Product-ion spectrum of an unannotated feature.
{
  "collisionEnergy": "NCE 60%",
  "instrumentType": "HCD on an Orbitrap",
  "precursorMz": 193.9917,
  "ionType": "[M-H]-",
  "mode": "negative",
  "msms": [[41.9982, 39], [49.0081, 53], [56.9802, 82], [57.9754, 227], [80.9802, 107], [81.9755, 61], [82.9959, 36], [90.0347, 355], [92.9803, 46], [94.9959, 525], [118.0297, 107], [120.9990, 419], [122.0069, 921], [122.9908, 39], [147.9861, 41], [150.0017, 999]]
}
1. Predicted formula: C8H5NO3S
2. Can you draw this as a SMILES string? O=C(O)c1cc2ccsc2c(=O)[nH]1
3. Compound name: 7-oxo-6H,7H-thieno[2,3-c]pyridine-5-carboxylic acid
